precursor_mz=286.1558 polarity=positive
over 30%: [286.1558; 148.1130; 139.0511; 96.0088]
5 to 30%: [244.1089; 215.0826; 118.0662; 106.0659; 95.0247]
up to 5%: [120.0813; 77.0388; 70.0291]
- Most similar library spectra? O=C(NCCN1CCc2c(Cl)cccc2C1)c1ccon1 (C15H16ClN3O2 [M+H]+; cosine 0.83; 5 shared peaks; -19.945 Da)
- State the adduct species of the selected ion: [M+H]+
- What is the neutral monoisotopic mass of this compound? 285.1477
- Elemental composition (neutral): C16H19N3O2
- how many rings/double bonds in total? 9
- Compound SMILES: c1cc(C(=O)N2CCN(c3ccccc3)CC2CC)no1
- MS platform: Bruker timsTOF Pro 2
- CE: stepped 20/40/60 eV
- Collision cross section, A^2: 167.2
